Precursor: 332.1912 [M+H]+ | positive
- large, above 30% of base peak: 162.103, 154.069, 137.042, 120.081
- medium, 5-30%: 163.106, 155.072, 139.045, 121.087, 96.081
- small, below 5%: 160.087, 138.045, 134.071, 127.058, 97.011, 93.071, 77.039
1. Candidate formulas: C11H24F3N5O3 (+2.4 ppm), C17H25N5S (+2.6 ppm), C16H27ClFN3O (+3.8 ppm), C15H27FN3O2P (+4.3 ppm), C14H21N9O (-9.0 ppm); 23 CHNOPSFCl formulas within 10 ppm
2. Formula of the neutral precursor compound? C17H25N5S
3. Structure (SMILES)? CC(C)(C)c1ncc(CNCC2CCCN2c2cccnn2)s1
4. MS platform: Bruker timsTOF Pro 2
5. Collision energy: 40 eV
6. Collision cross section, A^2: 180.0
